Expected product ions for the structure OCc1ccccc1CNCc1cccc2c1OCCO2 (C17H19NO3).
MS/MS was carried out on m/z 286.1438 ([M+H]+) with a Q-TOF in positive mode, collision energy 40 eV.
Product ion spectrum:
149.060[1.00]  77.039[0.09]  93.070[0.08]  105.034[0.07]  91.054[0.07]
103.054[0.07]  121.065[0.05]
Ion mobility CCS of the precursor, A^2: 165.6
